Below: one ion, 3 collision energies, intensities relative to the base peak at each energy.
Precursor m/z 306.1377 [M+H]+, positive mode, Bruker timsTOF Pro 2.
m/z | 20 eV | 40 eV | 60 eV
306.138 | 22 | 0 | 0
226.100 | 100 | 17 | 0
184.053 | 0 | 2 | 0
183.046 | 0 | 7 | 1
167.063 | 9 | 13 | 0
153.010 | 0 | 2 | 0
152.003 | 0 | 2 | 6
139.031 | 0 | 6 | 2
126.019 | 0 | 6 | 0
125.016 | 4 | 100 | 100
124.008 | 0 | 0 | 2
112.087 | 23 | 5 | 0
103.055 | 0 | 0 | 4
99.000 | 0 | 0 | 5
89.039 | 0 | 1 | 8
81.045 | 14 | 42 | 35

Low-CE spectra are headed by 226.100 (C12H17ClNO+); high-CE spectra are headed by 125.016 (C7H6Cl+).
FRAGMENTS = 226.100 C12H17ClNO+; 167.063 C10H12Cl+; 125.016 C7H6Cl+; 112.087 C5H10N3+; 81.045 C4H5N2+
FORMULA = C16H20ClN3O
SMILES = CC(C)C(C(=O)N(C)Cc1c[nH]cn1)c1cccc(Cl)c1
